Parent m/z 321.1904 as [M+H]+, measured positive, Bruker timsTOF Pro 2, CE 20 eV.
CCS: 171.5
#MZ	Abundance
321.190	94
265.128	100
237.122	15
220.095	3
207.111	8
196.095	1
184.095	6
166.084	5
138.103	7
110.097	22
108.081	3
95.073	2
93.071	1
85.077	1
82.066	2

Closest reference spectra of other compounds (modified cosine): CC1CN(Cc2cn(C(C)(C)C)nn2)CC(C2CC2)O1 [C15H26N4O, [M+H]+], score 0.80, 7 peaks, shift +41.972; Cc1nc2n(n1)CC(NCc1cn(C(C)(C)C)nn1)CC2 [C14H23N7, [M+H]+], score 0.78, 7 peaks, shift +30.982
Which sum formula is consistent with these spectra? C14H23F3N4O
Which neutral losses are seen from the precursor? C4H8 (butene) to 265.128
Predicted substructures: alcohol; tertiary amine; piperidine; trifluoromethyl
Elucidated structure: CC(C)(C)n1cc(CN2CCCC(CO)C2C(F)(F)F)nn1
